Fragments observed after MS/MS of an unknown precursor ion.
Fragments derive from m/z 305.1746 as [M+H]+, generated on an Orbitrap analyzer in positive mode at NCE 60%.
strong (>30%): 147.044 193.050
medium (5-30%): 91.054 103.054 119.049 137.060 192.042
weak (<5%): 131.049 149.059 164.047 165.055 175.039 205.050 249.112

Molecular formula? C18H24O4. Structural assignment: CCCCOc1ccc2c(C)cc(=O)oc2c1OCCCC.
